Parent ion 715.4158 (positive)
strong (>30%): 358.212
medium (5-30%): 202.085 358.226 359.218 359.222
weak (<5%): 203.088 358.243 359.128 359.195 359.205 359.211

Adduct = [2M+H]+
Formula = C20H27N3O3
Groups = amide; lactam; tertiary amine; benzene ring; morpholine; pyrrolidine
Smiles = O1CCN(C2CCN(C(=O)c3ccc(CN4CCCC4=O)cc3)C2)CC1
Instrument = Bruker timsTOF Pro 2
Collision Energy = 40 eV
